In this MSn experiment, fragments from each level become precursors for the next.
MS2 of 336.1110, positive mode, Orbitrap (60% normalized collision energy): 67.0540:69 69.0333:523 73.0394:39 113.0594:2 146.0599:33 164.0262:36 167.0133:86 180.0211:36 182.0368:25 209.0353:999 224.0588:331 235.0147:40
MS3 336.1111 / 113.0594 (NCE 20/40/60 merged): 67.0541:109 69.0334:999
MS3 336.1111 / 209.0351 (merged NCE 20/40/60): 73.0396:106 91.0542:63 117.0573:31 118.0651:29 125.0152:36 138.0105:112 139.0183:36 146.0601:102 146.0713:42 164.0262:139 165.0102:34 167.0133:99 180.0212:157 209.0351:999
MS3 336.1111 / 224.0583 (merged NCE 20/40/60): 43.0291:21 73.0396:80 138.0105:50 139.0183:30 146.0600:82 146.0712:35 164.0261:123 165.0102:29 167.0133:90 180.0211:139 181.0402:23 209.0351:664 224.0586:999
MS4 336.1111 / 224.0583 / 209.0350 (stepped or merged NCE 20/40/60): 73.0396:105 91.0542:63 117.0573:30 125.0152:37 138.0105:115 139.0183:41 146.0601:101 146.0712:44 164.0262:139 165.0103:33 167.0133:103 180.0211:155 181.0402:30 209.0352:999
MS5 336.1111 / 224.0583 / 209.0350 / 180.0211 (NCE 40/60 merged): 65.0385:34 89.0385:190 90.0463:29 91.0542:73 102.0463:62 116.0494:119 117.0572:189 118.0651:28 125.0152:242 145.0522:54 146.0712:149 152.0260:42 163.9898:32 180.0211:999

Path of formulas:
C16H19ClN3O3+, minus C10H10ClN3O gives C6H9O2+
C16H19ClN3O3+, minus C4H14ClNO gives C12H5N2O2+
C16H19ClN3O3+, minus C6H8O2 gives C10H11ClN3O+, minus CH3 gives C9H8ClN3O+, minus HN2 gives C9H7ClNO+
Q: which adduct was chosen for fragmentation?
[M+H]+
Candidate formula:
C16H18ClN3O3
Give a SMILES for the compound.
COc1ccc(Cl)cc1-c1cc(NC(=O)CC2CCOC2)n[nH]1
